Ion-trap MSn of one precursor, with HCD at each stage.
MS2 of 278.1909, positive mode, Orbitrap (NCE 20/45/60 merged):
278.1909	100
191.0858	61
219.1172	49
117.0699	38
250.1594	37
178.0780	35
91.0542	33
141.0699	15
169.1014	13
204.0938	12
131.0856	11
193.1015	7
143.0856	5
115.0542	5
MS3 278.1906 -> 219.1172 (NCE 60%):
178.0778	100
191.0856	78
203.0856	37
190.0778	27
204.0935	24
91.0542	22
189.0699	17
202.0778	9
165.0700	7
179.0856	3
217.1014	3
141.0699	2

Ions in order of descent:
C20H24N+ -(C3H9N)-> C17H15+
{"adduct": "[M+H]+", "formula": "C20H23N", "class": "Anthracenes", "smiles": "CNCCCC12CCC(c3ccccc31)c1ccccc12", "name": "maprotiline"}
